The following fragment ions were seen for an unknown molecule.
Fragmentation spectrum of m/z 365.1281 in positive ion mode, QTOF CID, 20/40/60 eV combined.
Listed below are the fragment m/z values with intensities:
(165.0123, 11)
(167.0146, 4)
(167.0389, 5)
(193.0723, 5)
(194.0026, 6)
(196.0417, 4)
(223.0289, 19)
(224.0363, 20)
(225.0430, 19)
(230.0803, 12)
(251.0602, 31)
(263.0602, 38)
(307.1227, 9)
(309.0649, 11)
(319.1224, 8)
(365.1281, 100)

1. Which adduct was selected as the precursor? [M+H]+
2. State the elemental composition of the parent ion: C16H21N4O4S+
3. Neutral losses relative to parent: C4H8 (butene) to 309.0649
4. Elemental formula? C16H20N4O4S
5. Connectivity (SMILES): Cc1nc(SC2CCOC2=O)c2c(=O)n(C)c(=O)n(CC(C)C)c2n1
